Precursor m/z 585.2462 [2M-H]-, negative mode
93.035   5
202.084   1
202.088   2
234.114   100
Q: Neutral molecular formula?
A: C15H19NO5
Q: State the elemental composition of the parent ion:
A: C30H37N2O10-
Q: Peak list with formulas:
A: 234.114 C13H16NO3-; 93.035 C6H5O-
Q: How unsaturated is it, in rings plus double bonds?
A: 7
Q: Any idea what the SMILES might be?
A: COC1CCCC1NC(=O)c1ccc(OCC(=O)O)cc1
Q: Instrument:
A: Bruker timsTOF Pro 2
Q: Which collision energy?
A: 60 eV
Q: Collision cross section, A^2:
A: 227.4
